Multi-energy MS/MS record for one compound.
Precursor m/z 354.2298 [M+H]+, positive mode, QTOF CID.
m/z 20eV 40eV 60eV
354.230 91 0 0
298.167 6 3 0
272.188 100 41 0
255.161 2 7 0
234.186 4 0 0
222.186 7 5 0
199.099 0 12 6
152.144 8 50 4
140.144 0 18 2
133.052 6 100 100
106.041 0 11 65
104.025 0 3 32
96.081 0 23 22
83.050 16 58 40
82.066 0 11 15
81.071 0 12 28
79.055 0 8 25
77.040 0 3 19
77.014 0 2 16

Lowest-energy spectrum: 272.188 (C15H22N5+) on top. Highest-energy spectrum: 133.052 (C6H5N4+) on top.
1. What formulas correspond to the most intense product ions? 272.188 C15H22N5+, 199.099 C11H11N4+, 152.144 C10H18N+, 140.144 C9H18N+, 133.052 C6H5N4+, 106.041 C5H4N3+, 104.025 C5H2N3+, 96.081 C6H10N+
2. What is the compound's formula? C20H27N5O
3. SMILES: CC(C)C1N(c2cnc(C#N)cn2)CC12CCN(C(=O)C1CC1C)CC2
